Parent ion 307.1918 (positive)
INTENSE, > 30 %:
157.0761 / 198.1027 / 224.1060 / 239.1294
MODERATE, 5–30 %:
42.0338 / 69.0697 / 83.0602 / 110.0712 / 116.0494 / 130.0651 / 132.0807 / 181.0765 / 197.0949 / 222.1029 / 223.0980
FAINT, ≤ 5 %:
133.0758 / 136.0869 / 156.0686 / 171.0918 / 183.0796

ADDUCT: [M+H]+
FORMULA: C19H22N4
FRAGMENTS: 239.1294 C14H15N4+, 224.1060 C13H12N4+, 223.0980 C13H11N4+, 222.1029 C14H12N3+, 198.1027 C12H12N3+, 197.0949 C12H11N3+, 69.0697 C5H9+, 42.0338 C2H4N+
SMILES: Cc1cc(NC2CCCC2)n2nc(C)c(-c3ccccc3)c2n1
INSTRUMENT: Orbitrap ID-X
COLLISION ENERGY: NCE 60%
